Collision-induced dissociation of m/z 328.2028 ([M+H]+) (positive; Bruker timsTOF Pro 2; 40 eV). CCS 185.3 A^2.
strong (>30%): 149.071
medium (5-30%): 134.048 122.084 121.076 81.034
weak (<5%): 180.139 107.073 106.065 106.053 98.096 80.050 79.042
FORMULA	C19H25N3O2
SMILES	CC(NC(=O)N(Cc1ccoc1)C1CCCCC1)c1ccncc1
